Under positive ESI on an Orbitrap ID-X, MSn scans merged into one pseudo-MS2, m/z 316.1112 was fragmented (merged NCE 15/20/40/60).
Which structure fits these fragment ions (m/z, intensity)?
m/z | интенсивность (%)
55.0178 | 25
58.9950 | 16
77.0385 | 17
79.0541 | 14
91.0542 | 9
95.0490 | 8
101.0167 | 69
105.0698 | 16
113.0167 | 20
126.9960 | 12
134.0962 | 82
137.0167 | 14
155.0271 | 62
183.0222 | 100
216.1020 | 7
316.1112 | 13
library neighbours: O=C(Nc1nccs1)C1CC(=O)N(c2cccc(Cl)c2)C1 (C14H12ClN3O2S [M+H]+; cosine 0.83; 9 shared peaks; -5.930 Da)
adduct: [M+H]+
formula: C16H17N3O2S
fragments: 183.0222 C7H7N2O2S+; 155.0271 C6H7N2OS+; 134.0962 C9H12N+; 113.0167 C4H5N2S+; 105.0698 C8H9+; 101.0167 C3H5N2S+; 77.0385 C6H5+; 55.0178 C3H3O+
diagnostic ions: 77.0385 = phenyl
smiles: Cc1cc(C)cc(N2CC(C(=O)Nc3nccs3)CC2=O)c1
